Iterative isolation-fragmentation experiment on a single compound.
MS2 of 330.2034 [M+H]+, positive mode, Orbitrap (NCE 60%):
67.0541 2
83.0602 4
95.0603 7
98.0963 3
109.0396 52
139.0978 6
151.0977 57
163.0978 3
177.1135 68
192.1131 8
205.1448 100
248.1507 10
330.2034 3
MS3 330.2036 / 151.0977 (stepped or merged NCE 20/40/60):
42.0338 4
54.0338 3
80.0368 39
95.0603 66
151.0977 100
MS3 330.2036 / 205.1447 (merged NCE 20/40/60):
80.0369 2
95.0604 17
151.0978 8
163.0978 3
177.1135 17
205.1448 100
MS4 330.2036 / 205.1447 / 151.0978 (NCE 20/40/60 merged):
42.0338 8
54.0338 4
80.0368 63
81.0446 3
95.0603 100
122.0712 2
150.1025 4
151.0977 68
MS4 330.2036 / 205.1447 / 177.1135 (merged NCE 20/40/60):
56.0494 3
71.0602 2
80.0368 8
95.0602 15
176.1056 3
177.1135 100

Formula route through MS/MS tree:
C16H24N7O+, minus C9H13N3O gives C7H11N4+
C16H24N7O+, minus C5H7N3O gives C11H17N4+, minus C4H6 gives C7H11N4+
C16H24N7O+, minus C5H7N3O gives C11H17N4+, minus C2H4 gives C9H13N4+
- Candidate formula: C16H23N7O
- Molecular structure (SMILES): CN(C)c1cc(N2CCCC(NC(=O)c3ccnn3C)C2)ncn1
- State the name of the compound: N-{1-[6-(DIMETHYLAMINO)PYRIMIDIN-4-YL]PIPERIDIN-3-YL}-1-METHYL-1H-PYRAZOLE-5-CARBOXAMIDE
